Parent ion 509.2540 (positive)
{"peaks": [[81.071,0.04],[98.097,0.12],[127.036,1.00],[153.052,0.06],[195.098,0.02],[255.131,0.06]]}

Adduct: [2M+H]+
Formula: C13H16F2N2O
Fragments: 127.036 C7H5F2+; 98.097 C6H12N+; 81.071 C6H9+
Rdbe: 6
Name: {[1-(2,4-difluorophenyl)cyclopentyl]methyl}urea
Smiles: c1c(F)ccc(C2(CNC(N)=O)CCCC2)c1F
Instrument: Bruker timsTOF Pro 2
Collision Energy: 60 eV
Ccs: 217.3
